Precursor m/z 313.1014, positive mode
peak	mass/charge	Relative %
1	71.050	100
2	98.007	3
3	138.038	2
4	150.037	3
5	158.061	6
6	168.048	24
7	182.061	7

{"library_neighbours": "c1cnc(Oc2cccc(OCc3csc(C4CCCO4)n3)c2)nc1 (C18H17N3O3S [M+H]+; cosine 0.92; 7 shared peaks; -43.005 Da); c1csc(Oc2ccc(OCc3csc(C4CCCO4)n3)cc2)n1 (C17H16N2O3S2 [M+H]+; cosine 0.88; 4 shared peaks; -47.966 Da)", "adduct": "[M+H]+", "formula": "C17H16N2O2S", "fragments": "168.048 C8H10NOS+; 158.061 C10H8NO+; 150.037 C8H8NS+; 98.007 C4H4NS+; 71.050 C4H7O+", "smiles": "c1cnc2c(OCc3csc(C4CCCO4)n3)cccc2c1", "name": "8-{[2-(oxolan-2-yl)-1,3-thiazol-4-yl]methoxy}quinoline", "instrument": "Bruker timsTOF Pro 2", "collision_energy": "40 eV", "ccs": "166.4"}
